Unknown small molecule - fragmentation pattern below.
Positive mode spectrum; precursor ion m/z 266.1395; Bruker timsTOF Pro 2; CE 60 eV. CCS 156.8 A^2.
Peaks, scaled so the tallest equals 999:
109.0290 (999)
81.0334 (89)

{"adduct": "[M+H]+", "neutral_mass": "265.1314", "formula": "C14H19NO4", "groups": "carboxylic acid; amide; piperidine; furan", "smiles": "Cc1ccoc1C(=O)N1CCCCC1CCC(=O)O", "name": "3-[1-(3-methylfuran-2-carbonyl)piperidin-2-yl]propanoic acid"}
